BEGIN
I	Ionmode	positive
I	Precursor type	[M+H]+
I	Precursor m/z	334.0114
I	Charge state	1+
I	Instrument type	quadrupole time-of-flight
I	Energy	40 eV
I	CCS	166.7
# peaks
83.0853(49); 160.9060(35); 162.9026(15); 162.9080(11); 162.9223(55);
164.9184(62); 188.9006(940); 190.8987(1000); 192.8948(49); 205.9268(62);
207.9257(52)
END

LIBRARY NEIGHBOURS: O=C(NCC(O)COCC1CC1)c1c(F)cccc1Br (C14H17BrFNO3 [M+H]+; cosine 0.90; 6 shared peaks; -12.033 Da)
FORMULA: C12H16BrNO3S
FRAGMENTS: 205.9268 C5H5BrNOS+, 188.9006 C5H2BrOS+, 162.9223 C4H4BrS+, 160.9060 C4H2BrS+, 83.0853 C6H11+
GROUPS: carboxylic acid; amide; thiophene; aryl bromide
SMILES: CCC(CC)(CNC(=O)c1csc(Br)c1)C(=O)O
